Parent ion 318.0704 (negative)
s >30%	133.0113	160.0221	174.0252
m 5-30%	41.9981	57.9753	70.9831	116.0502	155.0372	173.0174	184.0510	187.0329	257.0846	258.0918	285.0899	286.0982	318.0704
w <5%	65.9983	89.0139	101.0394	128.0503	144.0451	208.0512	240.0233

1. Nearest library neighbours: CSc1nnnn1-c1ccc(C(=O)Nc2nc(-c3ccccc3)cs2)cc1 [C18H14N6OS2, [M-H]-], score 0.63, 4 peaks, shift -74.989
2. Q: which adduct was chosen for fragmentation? [M-H]-
3. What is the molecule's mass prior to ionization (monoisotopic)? 319.0779
4. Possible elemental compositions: C18H13N3OS (-0.8 ppm), C10H15ClFN7S (-1.7 ppm), C13H16F2NO4P (-2.6 ppm), C8H19FN3O5PS (+3.0 ppm); 31 CHNOPSFCl formulas within 5 ppm
5. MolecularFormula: C18H13N3OS
6. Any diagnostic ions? 41.9981 = cyanate
7. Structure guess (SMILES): c1(=O)cc(-c2ccccc2)[nH]n1-c1nc(-c2ccccc2)cs1
8. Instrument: Orbitrap ID-X
9. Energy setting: NCE 60
